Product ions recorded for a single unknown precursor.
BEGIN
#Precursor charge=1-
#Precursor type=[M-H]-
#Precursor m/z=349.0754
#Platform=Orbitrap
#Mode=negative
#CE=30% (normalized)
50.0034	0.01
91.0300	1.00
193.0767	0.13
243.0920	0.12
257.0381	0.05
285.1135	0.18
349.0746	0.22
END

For [M-H]- the neutral molecule weighs 349.0754 + 1.0073 = 350.0827.
Elemental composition C18H14N4O2S (-3.1 ppm, RDBE 14), picked from 60 formulas within 5 ppm.
Product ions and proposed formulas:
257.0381 C13H9N2O2S-, loss of C5H4N2
91.0300 C5H3N2-, loss of C13H10N2O2S
Fragment-to-structure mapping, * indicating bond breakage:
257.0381 *NS(=O)(=O)c1ccc(-c2ccc(C#N)cc2)cc1
91.0300 *c1cccc(N)n1
Our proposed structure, N#Cc1ccc(-c2ccc(S(=O)(=O)Nc3cccc(N)n3)cc2)cc1, matches the formula C18H14N4O2S.
Assign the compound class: Biphenyls and derivatives
